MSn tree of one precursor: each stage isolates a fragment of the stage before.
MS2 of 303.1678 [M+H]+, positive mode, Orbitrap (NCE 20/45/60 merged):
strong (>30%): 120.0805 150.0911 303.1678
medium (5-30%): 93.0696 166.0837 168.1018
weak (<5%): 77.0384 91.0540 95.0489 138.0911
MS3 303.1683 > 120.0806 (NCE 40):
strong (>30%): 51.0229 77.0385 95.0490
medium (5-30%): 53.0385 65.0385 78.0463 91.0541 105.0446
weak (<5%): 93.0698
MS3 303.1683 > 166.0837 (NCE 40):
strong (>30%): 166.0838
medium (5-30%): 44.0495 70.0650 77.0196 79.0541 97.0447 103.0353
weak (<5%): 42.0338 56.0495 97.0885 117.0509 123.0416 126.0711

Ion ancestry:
C15H22F3N2O+ -(C7H12F3NO)-> C8H10N+
C15H22F3N2O+ -(C8H11NO)-> C7H11F3N+
FORMULA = C15H21F3N2O
SMILES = COc1c(C)cnc(CN2CCC(C(F)(F)F)CC2)c1C
NAME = 4-methoxy-3,5-dimethyl-2-{[4-(trifluoromethyl)piperidin-1-yl]methyl}pyridine
